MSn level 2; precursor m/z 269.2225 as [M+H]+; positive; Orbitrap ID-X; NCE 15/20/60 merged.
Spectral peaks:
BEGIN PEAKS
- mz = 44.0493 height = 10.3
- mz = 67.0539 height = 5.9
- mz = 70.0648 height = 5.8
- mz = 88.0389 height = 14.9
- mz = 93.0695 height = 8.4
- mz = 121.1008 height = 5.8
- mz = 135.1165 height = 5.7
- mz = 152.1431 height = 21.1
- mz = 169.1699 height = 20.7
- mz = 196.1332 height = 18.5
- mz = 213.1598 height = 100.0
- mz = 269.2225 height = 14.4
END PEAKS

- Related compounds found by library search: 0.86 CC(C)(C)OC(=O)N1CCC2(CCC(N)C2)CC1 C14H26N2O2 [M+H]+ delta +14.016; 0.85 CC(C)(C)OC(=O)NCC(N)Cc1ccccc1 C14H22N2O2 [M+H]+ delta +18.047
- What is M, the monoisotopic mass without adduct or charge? 268.2151
- Candidate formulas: C15H28N2O2 (+0.5 ppm)
- Formula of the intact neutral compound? C15H28N2O2
- Functional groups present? primary amine; carbamate; piperidine
- Inferred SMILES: CC(C)(C)OC(=O)N1CCCC2(CCCC(N)C2)C1
